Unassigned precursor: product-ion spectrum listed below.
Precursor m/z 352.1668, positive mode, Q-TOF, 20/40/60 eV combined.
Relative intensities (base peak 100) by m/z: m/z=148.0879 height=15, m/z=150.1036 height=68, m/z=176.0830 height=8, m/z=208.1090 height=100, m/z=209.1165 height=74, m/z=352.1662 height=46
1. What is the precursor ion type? [M+H]+
2. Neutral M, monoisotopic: 351.1583
3. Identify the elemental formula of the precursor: C20H22N3O3+
4. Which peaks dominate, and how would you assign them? 208.1090 C10H14N3O2+; 176.0830 C9H10N3O+; 150.1036 C8H12N3+; 148.0879 C8H10N3+
5. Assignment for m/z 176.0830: C9H10N3O+
6. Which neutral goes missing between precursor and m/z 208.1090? C10H8O
7. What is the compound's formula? C20H21N3O3
8. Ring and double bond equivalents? 12
9. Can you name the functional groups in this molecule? ester, methoxy, benzene ring
10. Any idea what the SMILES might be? c1cc2ccccc2cc1OC(C)c1nnc2n1CC(C(=O)OC)CC2
11. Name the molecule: methyl 3-[1-(naphthalen-2-yloxy)ethyl]-5H,6H,7H,8H-[1,2,4]triazolo[4,3-a]pyridine-6-carboxylate
